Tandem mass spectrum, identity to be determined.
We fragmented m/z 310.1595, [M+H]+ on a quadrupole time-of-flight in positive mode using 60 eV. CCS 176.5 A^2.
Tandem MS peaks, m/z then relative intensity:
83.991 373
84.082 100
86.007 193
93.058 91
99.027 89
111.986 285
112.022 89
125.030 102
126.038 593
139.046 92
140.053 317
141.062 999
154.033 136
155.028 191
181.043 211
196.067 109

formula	C15H23N3O2S
smiles	CC(C)C1C(=O)NCCN1C(=O)c1cnc(C(C)(C)C)s1
name	4-(2-tert-butyl-1,3-thiazole-5-carbonyl)-3-(propan-2-yl)piperazin-2-one
